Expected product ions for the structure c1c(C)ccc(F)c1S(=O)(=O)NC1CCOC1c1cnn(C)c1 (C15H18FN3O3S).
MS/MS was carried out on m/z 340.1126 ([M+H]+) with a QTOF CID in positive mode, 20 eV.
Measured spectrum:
83.0609 / 5 <C4H7N2+>; 84.0448 / 45 <C4H6NO+>; 85.0525 / 2 <C4H7NO+>; 100.0397 / 3; 136.0877 / 6; 137.0951 / 7; 148.0879 / 2; 151.0872 / 11; 157.0123 / 23 <C7H6FOS+>; 166.0984 / 8; 167.1056 / 83; 173.0076 / 2 <C7H6FO2S+>; 258.0599 / 92 <C11H13FNO3S+>; 310.1026 / 17 <C14H17FN3O2S+>; 322.1037 / 2 <C15H17FN3O2S+>; 340.1132 / 100 <C15H19FN3O3S+>
